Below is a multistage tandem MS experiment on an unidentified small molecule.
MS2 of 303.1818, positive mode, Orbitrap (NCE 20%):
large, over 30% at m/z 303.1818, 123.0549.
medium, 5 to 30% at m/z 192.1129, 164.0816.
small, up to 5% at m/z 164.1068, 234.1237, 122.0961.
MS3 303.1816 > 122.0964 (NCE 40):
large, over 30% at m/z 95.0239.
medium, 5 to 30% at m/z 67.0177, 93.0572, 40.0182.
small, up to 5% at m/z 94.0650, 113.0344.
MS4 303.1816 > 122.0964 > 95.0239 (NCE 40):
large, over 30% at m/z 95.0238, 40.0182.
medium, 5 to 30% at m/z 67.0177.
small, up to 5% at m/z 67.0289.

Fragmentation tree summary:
C16H23N4O2+ -(C8H11N3O2)-> C8H12N+
ADDUCT	[M+H]+
FORMULA	C16H22N4O2
NAME	5-ETHYL-4-[1-(1-ETHYL-1H-PYRAZOLE-5-CARBONYL)PYRROLIDIN-2-YL]-3-METHYL-1,2-OXAZOLE
SMILES	C1CCN(C(=O)c2ccnn2CC)C1c1c(C)noc1CC
